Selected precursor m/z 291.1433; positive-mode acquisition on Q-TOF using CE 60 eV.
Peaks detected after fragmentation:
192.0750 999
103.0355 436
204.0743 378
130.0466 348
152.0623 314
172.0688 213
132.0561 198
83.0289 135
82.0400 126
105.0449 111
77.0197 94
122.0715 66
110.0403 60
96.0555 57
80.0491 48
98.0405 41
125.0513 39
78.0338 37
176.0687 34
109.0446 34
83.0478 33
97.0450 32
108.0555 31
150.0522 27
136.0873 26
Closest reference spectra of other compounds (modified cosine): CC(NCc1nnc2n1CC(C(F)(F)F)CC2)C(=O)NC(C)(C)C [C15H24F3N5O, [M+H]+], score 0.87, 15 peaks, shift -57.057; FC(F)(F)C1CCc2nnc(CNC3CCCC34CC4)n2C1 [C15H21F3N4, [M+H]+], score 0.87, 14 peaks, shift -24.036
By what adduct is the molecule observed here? [M+H]+
Which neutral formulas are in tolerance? C12H17F3N4O (+2.0 ppm), C9H19ClN8O (-3.5 ppm), C14H18N4O3 (-6.4 ppm), C17H22O2S (+6.8 ppm), C9H21F3N4OS (-9.6 ppm); 21 CHNOPSFCl formulas within 10 ppm
Neutral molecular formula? C12H17F3N4O
SMILES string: CC(C)C(=O)NCc1nnc2n1CC(C(F)(F)F)CC2
